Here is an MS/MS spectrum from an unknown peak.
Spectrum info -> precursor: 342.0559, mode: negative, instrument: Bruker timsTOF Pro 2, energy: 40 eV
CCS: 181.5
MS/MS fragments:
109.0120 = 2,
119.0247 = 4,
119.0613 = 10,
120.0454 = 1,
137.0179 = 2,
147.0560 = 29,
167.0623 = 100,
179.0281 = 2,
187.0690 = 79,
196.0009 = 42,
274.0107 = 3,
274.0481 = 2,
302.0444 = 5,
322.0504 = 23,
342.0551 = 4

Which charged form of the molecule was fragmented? [M-H]-. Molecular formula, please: C14H15F2N3OS2. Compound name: 2-(2,2-difluorocyclopentyl)-N-[3-(3-methylthiophen-2-yl)-1,2,4-thiadiazol-5-yl]acetamide. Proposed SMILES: Cc1ccsc1-c1nsc(NC(=O)CC2CCCC2(F)F)n1.
